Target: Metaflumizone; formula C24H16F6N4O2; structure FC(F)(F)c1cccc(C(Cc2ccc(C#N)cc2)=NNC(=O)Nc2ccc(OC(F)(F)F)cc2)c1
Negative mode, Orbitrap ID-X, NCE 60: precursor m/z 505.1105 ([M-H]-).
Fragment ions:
dominant [> 30 %]: 117.0452 [C7H5N2-] 285.0633 [C16H8F3N2-] 116.0374 [C7H4N2-] 102.0343 [C7H4N-] 302.0896 [C16H11F3N3-] 141.0452 [C9H5N2-] | intermediate [5–30 %]: 116.0500 [C8H6N-] 214.0651 199.0480 [C9H6F3N2-] 115.0296 [C7H3N2-] 274.0837 242.0715 171.0421 [C9H6F3-] 272.0683 [C16H9F3N-] 234.0719 300.0736 [C16H9F3N3-] | minor [≤ 5 %]: 131.0609 145.0265 [C7H4F3-] 232.0564 157.0264 [C8H4F3-]
